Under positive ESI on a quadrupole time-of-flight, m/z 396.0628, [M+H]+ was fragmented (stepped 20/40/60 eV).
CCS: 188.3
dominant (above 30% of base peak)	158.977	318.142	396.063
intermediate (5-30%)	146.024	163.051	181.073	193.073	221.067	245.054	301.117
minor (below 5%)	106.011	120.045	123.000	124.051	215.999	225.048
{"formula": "C16H15Cl2N5O3", "fragments": "221.067 C9H9N4O3+; 215.999 C9H8Cl2NO+; 193.073 C8H9N4O2+; 181.073 C7H9N4O2+; 158.977 C7H5Cl2+", "smiles": "Cn1c(=O)c2c(ncn2CC(=O)NCc2ccc(Cl)cc2Cl)n(C)c1=O"}
